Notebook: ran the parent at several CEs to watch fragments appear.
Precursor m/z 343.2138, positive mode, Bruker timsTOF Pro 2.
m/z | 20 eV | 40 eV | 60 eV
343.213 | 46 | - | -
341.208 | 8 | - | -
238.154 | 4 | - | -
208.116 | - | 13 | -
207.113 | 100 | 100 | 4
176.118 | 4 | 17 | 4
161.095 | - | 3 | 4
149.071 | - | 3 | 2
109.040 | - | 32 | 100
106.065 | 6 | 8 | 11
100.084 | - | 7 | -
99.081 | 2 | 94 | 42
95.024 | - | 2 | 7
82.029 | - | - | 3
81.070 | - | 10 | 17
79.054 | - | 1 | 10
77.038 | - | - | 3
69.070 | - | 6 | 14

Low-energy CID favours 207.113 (C11H15N2O2+), whereas high-energy CID favours 109.040 (C5H5N2O+).
{"adduct": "[M+H]+", "formula": "C19H26N4O2", "smiles": "Cc1c(C(=O)N(C)C(C)c2ccccn2)cnn1CC1CCOCC1"}
